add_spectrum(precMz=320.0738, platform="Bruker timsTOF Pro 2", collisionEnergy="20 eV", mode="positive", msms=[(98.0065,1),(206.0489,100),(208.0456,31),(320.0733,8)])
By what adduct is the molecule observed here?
[M+H]+
Monoisotopic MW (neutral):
319.0658
Q: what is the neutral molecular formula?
C14H14ClN5S
Best-matching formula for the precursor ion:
C14H15ClN5S+
How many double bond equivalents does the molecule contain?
10
Structure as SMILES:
Cc1ccc(CNCc2cncs2)c(-n2cc(Cl)cn2)n1
